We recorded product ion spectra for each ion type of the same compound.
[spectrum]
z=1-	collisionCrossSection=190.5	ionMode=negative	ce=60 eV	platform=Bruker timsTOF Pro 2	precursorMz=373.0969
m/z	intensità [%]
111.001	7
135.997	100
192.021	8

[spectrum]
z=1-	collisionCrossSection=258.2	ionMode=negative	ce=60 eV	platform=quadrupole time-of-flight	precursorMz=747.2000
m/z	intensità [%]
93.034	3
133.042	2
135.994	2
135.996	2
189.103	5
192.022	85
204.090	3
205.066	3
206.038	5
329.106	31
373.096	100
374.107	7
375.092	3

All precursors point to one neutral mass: 374.1042 from 373.0969 as [M-H]-, 374.1036 from 747.2000 as [2M-H]-.
1. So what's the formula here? C19H19ClN2O4
2. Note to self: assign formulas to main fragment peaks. from the [M-H]- precursor, 192.021 C10H7ClNO-; 111.001 C6H4Cl-
3. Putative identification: 5-({[5-(4-chlorophenyl)-4-methyl-1,3-oxazol-2-yl]methyl}carbamoyl)spiro[2.3]hexane-1-carboxylic acid
4. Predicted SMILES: Cc1nc(CNC(=O)C2CC3(C2)CC3C(=O)O)oc1-c1ccc(Cl)cc1
